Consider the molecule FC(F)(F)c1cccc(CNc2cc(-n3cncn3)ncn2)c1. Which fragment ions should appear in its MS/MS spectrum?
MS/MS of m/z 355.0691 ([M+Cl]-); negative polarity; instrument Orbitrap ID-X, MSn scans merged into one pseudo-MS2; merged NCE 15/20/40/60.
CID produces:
**DOMINANT (>30%)** 68.0252 [C2H2N3-],119.0362,319.0922 [C14H10F3N6-]
**INTERMEDIATE (5-30%)** 65.0144,90.0097 [C4N3-],92.0254 [C4H2N3-],105.0330,133.0393,145.0269,146.0471 [C6H4N5-],159.0422 [C6H3N6-],292.0813
